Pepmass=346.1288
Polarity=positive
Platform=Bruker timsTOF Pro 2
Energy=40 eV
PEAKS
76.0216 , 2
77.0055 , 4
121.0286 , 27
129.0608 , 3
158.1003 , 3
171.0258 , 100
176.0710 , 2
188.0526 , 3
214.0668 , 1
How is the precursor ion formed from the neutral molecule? [M+H]+. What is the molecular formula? C16H21F2NO3S. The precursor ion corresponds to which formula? C16H22F2NO3S+. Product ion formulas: 129.0608 C6H11NS+, 121.0286 C7H5O2+, 77.0055 C2H5OS+. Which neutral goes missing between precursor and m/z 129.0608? C10H11F2O3. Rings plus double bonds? 6. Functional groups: amide, benzene ring. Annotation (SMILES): CCC1(CC)CN(C(=O)c2ccc(OC(F)F)cc2)CCS1=O.
